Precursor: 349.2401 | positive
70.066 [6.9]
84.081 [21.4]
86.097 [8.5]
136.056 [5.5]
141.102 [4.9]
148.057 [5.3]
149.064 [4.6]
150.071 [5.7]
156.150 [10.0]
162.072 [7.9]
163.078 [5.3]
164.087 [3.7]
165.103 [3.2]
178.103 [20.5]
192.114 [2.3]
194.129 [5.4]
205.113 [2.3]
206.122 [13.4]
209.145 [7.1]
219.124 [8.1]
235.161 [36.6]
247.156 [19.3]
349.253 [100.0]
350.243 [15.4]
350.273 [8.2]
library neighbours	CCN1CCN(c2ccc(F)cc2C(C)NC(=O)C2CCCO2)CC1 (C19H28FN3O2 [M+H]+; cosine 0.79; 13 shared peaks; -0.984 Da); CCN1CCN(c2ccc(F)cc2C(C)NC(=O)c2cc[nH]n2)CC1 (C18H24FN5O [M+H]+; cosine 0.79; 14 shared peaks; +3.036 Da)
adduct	[M+H]+
candidate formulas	C19H29FN4O (+0.8 ppm), C18H36O4S (-1.7 ppm), C19H37FS2 (+2.2 ppm), C22H28N4 (+4.1 ppm), C18H34ClFN2O (-4.4 ppm); 19 CHNOPSFCl formulas within 10 ppm
formula	C19H29FN4O
fragments	235.161 C14H20FN2+, 206.122 C12H15FN2+, 178.103 C11H13FN+, 86.097 C5H12N+, 84.081 C5H10N+
groups	amide, secondary amine, tertiary amine, aniline nitrogen, benzene ring, piperazine, pyrrolidine
name	N-{1-[2-(4-ethylpiperazin-1-yl)-5-fluorophenyl]ethyl}pyrrolidine-2-carboxamide
smiles	N1(CC)CCN(c2ccc(F)cc2C(C)NC(=O)C2CCCN2)CC1
instrument	Bruker timsTOF Pro 2
collision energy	stepped 20/40/60 eV
ccs	182.8
